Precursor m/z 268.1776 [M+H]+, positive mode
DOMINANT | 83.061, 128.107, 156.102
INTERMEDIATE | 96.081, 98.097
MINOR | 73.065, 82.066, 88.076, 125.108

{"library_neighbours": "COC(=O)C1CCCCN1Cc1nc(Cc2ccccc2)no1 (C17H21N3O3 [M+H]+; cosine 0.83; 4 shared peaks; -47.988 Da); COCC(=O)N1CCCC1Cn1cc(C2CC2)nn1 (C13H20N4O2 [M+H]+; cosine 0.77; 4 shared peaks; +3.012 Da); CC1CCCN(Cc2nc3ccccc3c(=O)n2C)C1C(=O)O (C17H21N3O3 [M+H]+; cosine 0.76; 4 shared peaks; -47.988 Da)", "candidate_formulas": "C12H21N5O2 (+3.0 ppm), C10H26N3O3P (-3.2 ppm), C11H25NO6 (+8.0 ppm), C9H25N5O2S (-9.6 ppm); 7 CHNOPSFCl formulas within 10 ppm", "formula": "C12H21N5O2", "fragments": "156.102 C8H14NO2+; 128.107 C7H14NO+; 98.097 C6H12N+; 96.081 C6H10N+", "groups": "ester; methoxy; tertiary amine", "smiles": "COC(=O)C(C)N(Cc1nnnn1C(C)C)C1CC1", "instrument": "Bruker timsTOF Pro 2", "collision_energy": "stepped 20/40/60 eV", "ccs": "161.2"}
